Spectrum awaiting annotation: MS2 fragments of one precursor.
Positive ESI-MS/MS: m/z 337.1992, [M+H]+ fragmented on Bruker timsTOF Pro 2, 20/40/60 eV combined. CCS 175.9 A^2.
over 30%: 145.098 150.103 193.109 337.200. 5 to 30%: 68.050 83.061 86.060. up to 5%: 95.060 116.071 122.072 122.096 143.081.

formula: C15H24N6O3
smiles: CCc1nc2n(n1)CCCC2NC(=O)N1CCOC(C(=O)NC)C1
name: N4-{2-ethyl-5H,6H,7H,8H-[1,2,4]triazolo[1,5-a]pyridin-8-yl}-N2-methylmorpholine-2,4-dicarboxamide
